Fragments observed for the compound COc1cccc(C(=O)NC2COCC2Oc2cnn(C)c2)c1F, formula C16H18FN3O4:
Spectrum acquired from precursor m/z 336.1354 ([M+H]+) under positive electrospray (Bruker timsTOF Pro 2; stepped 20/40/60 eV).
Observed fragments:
peaks = {77.0389: (7, "C6H5+"), 95.0297: (14, "C6H4F+"), 110.0167: 17, 111.0563: 2, 125.0405: (17, "C7H6FO+"), 149.0723: 3, 153.0351: (100, "C8H6FO2+"), 167.0822: 11, 170.0621: (2, "C8H9FNO2+"), 222.0933: (4, "C12H13FNO2+"), 318.1243: (3, "C16H17FN3O3+"), 336.1363: (24, "C16H19FN3O4+")}
